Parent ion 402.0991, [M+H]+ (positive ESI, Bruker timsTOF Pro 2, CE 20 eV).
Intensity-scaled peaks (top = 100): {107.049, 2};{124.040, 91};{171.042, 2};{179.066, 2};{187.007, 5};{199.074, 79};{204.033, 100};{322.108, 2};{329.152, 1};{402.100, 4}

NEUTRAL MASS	401.0909
FRAGMENTS	204.033 C7H10NO4S+; 199.074 C11H10F3+; 187.007 C7H7O4S+; 124.040 C6H6NO2+
FORMULA	C18H18F3NO4S
GROUPS	amide; sulfone; benzene ring; furan; trifluoromethyl
SMILES	CS(=O)(=O)Cc1ccc(C(=O)NC2(c3cccc(C(F)(F)F)c3)CCC2)o1
